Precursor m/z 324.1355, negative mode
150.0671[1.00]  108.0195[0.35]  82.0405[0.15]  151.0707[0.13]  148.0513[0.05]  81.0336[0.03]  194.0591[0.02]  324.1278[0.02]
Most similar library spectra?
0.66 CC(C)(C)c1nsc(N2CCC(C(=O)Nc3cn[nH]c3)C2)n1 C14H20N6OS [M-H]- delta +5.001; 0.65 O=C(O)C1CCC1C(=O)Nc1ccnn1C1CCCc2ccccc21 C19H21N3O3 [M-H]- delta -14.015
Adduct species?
[M-H]-
Q: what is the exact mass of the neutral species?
325.1426
Formula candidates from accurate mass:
C18H19N3O3 (+0.4 ppm), C15H23ClF3NO (+2.3 ppm), C16H16FN7 (-7.2 ppm), C11H24N3O6P (+7.7 ppm); 39 CHNOPSFCl formulas within 10 ppm
Assigned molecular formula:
C18H19N3O3
Detected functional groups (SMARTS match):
carboxylic acid; amide; benzene ring; pyrazole
Which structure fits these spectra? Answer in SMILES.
O=C(O)C1CC1C(=O)Nc1ccnn1C1CCCc2ccccc21
Which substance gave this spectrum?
rac-(1R,2R)-2-{[1-(1,2,3,4-tetrahydronaphthalen-1-yl)-1H-pyrazol-5-yl]carbamoyl}cyclopropane-1-carboxylic acid
Instrument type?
Bruker timsTOF Pro 2
CE:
40 eV
CCS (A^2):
187.0
